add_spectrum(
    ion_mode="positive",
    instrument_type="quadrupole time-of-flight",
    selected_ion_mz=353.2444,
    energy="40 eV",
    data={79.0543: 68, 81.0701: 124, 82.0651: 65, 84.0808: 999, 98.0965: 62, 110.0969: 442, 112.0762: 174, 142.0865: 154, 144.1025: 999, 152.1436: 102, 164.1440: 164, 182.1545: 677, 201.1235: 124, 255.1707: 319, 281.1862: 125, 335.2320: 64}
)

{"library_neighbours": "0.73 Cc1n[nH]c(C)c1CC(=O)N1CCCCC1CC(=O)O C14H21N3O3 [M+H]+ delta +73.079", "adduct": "[M+H]+", "neutral_mass": "352.2362", "formula": "C19H32N2O4", "diagnostic_ions": "84.0808 = tetrahydropyridinium (piperidine type)", "groups": "ester; amide; methoxy; tertiary amine; piperidine; morpholine", "smiles": "COC(=O)C1CCN(C(=O)CN2CC(C)(C)OC3(CCCC3)C2)CC1"}
